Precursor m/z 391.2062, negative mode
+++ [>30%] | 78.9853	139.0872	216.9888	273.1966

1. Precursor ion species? [M-H]-
2. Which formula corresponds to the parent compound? C21H32N2O3S
3. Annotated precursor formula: C21H31N2O3S-
4. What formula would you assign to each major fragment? 273.1966 C17H25N2O-, 139.0872 C7H11N2O-, 78.9853 CH3O2S-
5. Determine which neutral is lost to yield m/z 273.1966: C4H6O2S
6. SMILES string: CC(C)(C)c1ccc(C2(NC(=O)CN3CCS(=O)(=O)CC3)CCCC2)cc1
7. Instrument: Orbitrap ID-X
8. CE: 60% (normalized)
